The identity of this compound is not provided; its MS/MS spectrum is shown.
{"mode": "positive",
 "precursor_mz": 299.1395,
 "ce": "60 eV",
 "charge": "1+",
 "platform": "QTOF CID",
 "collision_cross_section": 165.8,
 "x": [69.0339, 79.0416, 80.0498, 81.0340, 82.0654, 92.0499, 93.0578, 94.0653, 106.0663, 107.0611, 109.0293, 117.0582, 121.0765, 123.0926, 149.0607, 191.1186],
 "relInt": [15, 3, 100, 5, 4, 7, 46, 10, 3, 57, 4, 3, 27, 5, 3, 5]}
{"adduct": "[M+H]+", "formula": "C17H18N2O3", "groups": "amide; benzene ring; pyridine", "smiles": "CC1Oc2ccccc2OC1C(=O)N(C)Cc1ccncc1"}
